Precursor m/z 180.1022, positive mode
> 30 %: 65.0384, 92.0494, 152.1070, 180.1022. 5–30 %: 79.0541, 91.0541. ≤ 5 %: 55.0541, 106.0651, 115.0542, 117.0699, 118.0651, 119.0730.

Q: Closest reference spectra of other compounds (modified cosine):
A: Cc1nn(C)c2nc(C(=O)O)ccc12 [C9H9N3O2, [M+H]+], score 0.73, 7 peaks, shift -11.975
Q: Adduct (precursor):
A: [M+H]+
Q: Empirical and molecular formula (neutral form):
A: C10H13NO2
Q: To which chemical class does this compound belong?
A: Organoheterocyclic compounds > Pyridines and derivatives > Pyridinecarboxylic acids and derivatives
Q: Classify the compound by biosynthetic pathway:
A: Alkaloids / Nicotinic acid alkaloids / Pyridine alkaloids
Q: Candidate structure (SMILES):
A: CCCCc1ccc(C(=O)O)nc1
Q: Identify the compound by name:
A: fusaric acid
Q: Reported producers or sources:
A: Fusarium oxysporum, Fusarium fujikuroi, Gibberella nygamai, Gibberella fujikuroi and others
Q: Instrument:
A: Orbitrap ID-X
Q: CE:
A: NCE 20/30/60 merged
